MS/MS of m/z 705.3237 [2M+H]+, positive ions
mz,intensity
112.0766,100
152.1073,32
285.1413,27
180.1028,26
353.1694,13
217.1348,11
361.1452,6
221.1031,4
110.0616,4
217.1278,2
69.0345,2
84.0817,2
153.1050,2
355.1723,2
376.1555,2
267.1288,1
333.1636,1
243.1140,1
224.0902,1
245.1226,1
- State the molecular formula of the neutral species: C18H22F2N2O3
- Note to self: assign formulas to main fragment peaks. 285.1413 C14H19F2N2O2+; 152.1073 C9H14NO+; 112.0766 C6H10NO+
- Inferred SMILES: Cc1ccc(NC(=O)C2CCN(C(=O)C3CC3)CC2)cc1OC(F)F
- Which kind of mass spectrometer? Bruker timsTOF Pro 2
- Collision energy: 60 eV
- CCS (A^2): 246.7
